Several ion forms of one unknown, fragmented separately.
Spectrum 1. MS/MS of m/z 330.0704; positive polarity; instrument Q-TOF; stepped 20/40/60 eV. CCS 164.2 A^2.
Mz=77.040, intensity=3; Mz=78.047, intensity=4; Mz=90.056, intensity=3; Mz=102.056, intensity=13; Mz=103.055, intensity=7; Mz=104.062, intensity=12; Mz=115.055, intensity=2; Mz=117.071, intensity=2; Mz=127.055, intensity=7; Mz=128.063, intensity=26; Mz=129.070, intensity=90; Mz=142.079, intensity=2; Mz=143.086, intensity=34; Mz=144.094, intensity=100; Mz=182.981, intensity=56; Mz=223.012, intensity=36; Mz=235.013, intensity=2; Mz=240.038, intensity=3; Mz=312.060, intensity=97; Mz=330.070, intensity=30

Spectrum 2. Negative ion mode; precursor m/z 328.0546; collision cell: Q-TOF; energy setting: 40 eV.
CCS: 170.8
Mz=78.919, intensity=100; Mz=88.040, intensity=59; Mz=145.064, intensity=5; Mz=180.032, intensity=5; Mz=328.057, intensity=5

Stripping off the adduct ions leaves 329.0631 from 330.0704 as [M+H]+, 329.0619 from 328.0546 as [M-H]-.
- Composition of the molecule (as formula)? C14H20BrNO3
- Major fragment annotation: from the [M-H]- precursor, 145.064 C10H9O-; 88.040 C3H6NO2-; 78.919 Br-
- Candidate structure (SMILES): COCC(=O)NCC(CO)Cc1cccc(Br)c1C
